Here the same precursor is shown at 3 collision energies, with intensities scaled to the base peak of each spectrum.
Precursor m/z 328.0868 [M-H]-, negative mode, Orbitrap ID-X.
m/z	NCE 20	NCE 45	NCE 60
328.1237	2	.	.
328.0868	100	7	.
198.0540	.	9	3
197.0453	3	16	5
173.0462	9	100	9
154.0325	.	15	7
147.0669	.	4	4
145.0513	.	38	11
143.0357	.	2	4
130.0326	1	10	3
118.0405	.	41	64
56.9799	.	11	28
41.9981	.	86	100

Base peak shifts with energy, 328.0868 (C15H14N5O2S-) first, then 41.9981 (CNO-) at the top of the ramp.
1. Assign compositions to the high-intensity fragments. 173.0462 C8H5N4O-; 154.0325 C7H8NOS-; 145.0513 C7H5N4-; 118.0405 C6H4N3-; 41.9981 CNO-
2. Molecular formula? C15H15N5O2S
3. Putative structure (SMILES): O=C(NCc1nc2ncccc2[nH]1)c1csc(C2CCCO2)n1
